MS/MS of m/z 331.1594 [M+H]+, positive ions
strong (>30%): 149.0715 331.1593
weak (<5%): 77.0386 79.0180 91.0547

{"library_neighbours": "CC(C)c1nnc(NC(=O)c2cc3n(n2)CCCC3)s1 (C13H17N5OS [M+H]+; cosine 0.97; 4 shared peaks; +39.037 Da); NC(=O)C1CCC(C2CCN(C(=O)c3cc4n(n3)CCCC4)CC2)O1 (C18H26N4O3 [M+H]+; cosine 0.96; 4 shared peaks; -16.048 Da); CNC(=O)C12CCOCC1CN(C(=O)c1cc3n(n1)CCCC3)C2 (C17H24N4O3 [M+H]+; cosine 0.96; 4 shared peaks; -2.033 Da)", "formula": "C17H22N4OS", "precursor_ion": "C17H23N4OS+", "rdbe": "9", "smiles": "Cc1cnc(C2CCN(C(=O)c3cc4n(n3)CCCC4)CC2)s1", "instrument": "Bruker timsTOF Pro 2", "collision_energy": "20/40/60 eV combined", "ccs": "180.1"}
